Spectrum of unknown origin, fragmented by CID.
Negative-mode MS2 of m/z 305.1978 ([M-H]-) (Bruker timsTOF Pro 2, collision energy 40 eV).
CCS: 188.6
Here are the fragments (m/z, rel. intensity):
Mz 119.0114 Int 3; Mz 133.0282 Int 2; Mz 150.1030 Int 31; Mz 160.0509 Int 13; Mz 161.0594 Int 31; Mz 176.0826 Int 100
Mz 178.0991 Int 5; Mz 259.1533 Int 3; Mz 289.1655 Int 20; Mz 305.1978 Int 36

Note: [M-H]- assumed; M = 305.1978 + 1.0073 = 306.2051 Da.
12 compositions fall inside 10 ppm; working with C16H26N4O2 (-1.6 ppm; RDBE 6).
Main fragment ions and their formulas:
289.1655 C15H21N4O2-, loss of CH4
178.0991 C9H12N3O-, loss of C7H13NO
176.0826 C9H10N3O-, loss of C7H15NO
160.0509 C8H6N3O-, loss of C8H19NO
150.1030 C8H12N3-, loss of C8H13NO2
So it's C1CN(C(=O)Nc2cnc(C(C)(C)C)nc2)CCC1OCC, which fits C16H26N4O2.
